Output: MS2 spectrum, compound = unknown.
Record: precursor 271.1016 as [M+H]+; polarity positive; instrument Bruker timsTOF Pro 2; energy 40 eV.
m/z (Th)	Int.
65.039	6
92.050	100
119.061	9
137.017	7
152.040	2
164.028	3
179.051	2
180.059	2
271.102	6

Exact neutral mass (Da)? 270.0939
What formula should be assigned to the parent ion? C14H15N4S+
Peak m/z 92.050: C6H6N+
Based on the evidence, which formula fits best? C14H14N4S
What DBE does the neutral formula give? 10
Which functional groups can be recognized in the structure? aniline nitrogen; pyridine; thiophene; pyrimidine
Can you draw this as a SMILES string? CCc1cc2c(NCc3cccnc3)ncnc2s1
